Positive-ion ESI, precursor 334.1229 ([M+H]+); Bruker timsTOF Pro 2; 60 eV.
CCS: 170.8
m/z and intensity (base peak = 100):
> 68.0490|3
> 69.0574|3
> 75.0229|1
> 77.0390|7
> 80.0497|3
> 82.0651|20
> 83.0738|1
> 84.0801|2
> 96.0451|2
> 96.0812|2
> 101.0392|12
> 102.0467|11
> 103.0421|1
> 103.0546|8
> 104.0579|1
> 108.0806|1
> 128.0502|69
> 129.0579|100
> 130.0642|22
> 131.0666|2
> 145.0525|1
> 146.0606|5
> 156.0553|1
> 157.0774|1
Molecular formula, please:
C16H19N3O3S
SMILES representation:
NC(=O)CC1CCN(S(=O)(=O)c2cccc3ccncc23)CC1
